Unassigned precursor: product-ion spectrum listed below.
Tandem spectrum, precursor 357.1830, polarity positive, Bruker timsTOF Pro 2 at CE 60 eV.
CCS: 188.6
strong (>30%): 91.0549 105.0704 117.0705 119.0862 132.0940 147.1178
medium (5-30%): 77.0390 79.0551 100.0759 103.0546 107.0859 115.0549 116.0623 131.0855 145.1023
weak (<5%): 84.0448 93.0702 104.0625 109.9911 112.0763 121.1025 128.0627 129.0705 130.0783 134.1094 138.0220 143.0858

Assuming [M+H]+, subtracting the adduct gives 357.1830 - 1.0073 = 356.1757 Da for the neutral.
Taking C17H28N2O4S from the 57 candidates at 10 ppm (-3.5 ppm error, RDBE 5).
Annotated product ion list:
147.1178 C11H15+, loss of C6H14N2O4S
145.1023 C11H13+, loss of C6H16N2O4S
132.0940 C10H12+, loss of C7H17N2O4S
131.0855 C10H11+, loss of C7H18N2O4S
100.0759 C5H10NO+, loss of C12H19NO3S
This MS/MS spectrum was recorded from Cc1c(C)c(C)c(S(=O)(=O)NCCC(=O)NCCCO)c(C)c1C, which has the formula C17H28N2O4S.
